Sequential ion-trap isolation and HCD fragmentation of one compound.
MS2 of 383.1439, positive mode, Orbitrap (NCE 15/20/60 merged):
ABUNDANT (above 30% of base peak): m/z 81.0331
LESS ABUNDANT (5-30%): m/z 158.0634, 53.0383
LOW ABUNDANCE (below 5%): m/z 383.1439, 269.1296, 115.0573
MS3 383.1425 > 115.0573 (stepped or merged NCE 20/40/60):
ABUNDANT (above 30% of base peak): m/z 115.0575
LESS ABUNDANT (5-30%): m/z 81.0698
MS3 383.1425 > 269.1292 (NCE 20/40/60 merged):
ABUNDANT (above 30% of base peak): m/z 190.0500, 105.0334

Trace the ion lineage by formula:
C21H23N2O3S+ -(C15H12N2O3)-> C6H11S+
C21H23N2O3S+ -(C5H6OS)-> C16H17N2O2+
1. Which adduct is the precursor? [M+H]+
2. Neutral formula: C21H22N2O3S
3. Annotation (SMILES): c1ccc(CSCC2CCN(C(=O)c3cc(-c4ccccc4)on3)CC2)o1
